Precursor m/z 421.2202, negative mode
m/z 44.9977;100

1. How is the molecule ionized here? [M+HCOO]-
2. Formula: C18H28N6O3
3. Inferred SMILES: Cc1nn(CCO)c(C)c1CNC1CCN(c2cc(=O)n(C)c(=O)n2C)C1
4. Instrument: Orbitrap ID-X
5. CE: NCE 20%
